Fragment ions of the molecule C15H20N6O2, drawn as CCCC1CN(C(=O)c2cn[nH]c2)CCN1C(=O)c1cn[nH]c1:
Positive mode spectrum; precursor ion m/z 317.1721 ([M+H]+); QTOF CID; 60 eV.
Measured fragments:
over 30%	95.024 [C4H3N2O+]
5 to 30%	86.097 [C5H12N+], 129.139 [C7H17N2+], 138.066 [C6H8N3O+]
up to 5%	112.112 [C7H14N+]
